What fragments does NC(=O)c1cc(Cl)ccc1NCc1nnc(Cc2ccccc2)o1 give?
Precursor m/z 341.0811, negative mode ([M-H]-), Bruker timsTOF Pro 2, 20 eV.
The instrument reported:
ProductMz,RelativeIntensity
151.006,5
159.056,100
169.018,56
179.002,17
181.017,50
207.021,8
223.039,5
341.082,15
